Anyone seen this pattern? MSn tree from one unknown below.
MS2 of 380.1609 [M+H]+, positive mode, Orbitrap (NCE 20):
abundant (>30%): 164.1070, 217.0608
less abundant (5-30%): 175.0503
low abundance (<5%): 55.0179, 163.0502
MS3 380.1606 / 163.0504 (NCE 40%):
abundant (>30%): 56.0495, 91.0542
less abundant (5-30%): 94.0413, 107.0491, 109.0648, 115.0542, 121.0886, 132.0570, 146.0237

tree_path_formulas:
C21H22N3O4+, minus C13H15NO2 gives C8H7N2O2+
- Composition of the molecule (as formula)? C21H21N3O4
- What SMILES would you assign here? COc1cccc(C2(NC(=O)CCn3c(=O)[nH]c(=O)c4ccccc43)CC2)c1
